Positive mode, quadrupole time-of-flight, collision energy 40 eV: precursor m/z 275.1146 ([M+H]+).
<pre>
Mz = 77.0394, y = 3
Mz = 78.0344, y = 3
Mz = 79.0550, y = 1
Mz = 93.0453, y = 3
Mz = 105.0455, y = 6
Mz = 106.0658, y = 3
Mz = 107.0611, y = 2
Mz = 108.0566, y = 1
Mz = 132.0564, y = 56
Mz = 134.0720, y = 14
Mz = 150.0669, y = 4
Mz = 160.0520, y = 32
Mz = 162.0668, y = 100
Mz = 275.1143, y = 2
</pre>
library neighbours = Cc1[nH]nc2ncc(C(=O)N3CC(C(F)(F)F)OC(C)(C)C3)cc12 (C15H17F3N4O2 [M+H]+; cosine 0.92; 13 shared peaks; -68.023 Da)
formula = C13H14N4O3
fragments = 162.0668 C8H8N3O+; 160.0520 C8H6N3O+; 134.0720 C7H8N3+; 132.0564 C7H6N3+
rdbe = 9
smiles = Cc1[nH]nc2ncc(C(=O)N3CCC(C(=O)O)C3)cc12
